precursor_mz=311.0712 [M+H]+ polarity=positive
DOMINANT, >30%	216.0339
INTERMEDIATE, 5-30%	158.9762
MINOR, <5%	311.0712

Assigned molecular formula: C15H16Cl2N2O
Major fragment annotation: 216.0339 C10H12Cl2N+; 158.9762 C7H5Cl2+
Suggested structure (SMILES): CC(CNCc1cccc(Cl)c1Cl)Oc1ccccn1
Instrument: Orbitrap ID-X
Which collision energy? 15% (normalized)
